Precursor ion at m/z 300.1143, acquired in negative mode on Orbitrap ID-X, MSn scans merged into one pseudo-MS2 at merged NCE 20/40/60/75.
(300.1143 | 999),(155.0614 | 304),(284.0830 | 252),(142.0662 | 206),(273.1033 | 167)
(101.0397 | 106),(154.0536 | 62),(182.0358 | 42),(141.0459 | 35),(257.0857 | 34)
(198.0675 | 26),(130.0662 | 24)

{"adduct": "[M-H]-", "formula": "C19H15N3O", "rdbe": "14", "smiles": "Cc1[nH]n2c(=O)cc(-c3ccccc3)nc2c1-c1ccccc1"}
